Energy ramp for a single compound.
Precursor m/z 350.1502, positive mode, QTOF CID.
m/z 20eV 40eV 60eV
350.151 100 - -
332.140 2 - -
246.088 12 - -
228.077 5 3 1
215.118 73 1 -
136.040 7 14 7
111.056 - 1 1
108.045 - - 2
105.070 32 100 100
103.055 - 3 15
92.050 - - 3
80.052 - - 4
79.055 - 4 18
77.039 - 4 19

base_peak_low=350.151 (C20H20N3O3+); base_peak_high=105.070 (C8H9+)
1. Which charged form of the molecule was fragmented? [M+H]+
2. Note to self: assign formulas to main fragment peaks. 246.088 C12H12N3O3+, 215.118 C13H15N2O+, 136.040 C7H6NO2+, 105.070 C8H9+, 103.055 C8H7+, 79.055 C6H7+, 77.039 C6H5+
3. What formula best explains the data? C20H19N3O3
4. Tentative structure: c1cc(C)ccc1Cn1cccc(NC(=O)c2c[nH]c(C)cc2=O)c1=O
